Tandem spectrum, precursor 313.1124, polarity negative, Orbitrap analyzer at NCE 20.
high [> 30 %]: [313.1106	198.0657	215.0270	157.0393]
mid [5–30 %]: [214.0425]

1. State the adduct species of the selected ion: [M-H]-
2. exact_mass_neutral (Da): 314.1201
3. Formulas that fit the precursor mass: C14H20FN2O3P (+0.4 ppm), C12H23FO6S (-0.8 ppm), C16H18N4OS (-1.5 ppm), C11H18F4N4S (+2.7 ppm), C17H19N2O2P (+4.0 ppm); 20 CHNOPSFCl formulas within 5 ppm
4. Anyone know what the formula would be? C16H18N4OS
5. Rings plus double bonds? 10
6. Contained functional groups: amide; benzene ring; indole; thiazole
7. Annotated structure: CC(C)CNc1nc(C(=O)Nc2cccc3[nH]ccc23)cs1
